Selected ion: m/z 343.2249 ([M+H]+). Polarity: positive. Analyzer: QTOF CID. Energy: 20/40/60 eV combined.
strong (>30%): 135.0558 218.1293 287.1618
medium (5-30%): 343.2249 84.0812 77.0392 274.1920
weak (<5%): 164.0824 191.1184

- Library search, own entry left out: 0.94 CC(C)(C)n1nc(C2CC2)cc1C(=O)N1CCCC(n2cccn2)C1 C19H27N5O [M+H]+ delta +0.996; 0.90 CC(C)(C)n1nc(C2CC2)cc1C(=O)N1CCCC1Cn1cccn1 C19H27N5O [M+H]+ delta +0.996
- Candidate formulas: C18H26N6O (+2.4 ppm), C18H34N2S2 (+3.7 ppm), C23H28F2 (+5.0 ppm), C14H32ClFN4O2 (-6.3 ppm), C15H30N6OS (-7.5 ppm); 25 CHNOPSFCl formulas within 10 ppm
- What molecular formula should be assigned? C18H26N6O
- Major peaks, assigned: 287.1618 C14H19N6O+; 218.1293 C12H16N3O+; 135.0558 C7H7N2O+
- Best-matching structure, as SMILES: c1ncn(C2CCCN(C(=O)c3cc(C4CC4)n(C(C)(C)C)n3)C2)n1
